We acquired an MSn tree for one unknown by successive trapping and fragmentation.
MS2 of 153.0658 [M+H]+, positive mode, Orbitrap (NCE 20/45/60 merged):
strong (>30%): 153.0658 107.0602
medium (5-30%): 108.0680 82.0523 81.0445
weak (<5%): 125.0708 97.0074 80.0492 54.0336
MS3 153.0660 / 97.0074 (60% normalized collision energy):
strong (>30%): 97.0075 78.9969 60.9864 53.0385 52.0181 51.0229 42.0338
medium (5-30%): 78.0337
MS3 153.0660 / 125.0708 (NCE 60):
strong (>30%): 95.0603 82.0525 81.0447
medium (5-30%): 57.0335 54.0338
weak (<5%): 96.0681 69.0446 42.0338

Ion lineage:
C7H9N2O2+, minus CO gives C6H9N2O+
Formula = C7H8N2O2
Smiles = O=C(O)C1CCc2nccn21
